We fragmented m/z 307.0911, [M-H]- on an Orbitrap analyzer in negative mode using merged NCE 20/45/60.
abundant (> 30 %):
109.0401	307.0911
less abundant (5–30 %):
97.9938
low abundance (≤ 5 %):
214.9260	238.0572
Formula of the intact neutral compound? C18H16N2OS
Major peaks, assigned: 238.0572 C14H10N2S-; 97.9938 C3H2N2S-
Does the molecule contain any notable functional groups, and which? amide, benzene ring, thiazole
Top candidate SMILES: O=C(Nc1ncc(Cc2cccc3ccccc23)s1)C1CC1
